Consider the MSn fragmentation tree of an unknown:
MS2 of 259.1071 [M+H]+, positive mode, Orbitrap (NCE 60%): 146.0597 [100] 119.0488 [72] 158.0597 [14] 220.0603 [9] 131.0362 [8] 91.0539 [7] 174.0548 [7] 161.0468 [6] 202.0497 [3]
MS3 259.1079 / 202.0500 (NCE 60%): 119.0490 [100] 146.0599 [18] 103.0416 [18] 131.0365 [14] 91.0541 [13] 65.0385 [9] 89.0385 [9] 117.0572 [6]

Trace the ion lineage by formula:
C14H15N2O3+, minus C3H7N gives C11H8NO3+
Top-ranked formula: C14H14N2O3. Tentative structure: O(C)c1ccc2[nH]c(=O)c(C(=O)NC3CC3)cc2c1.
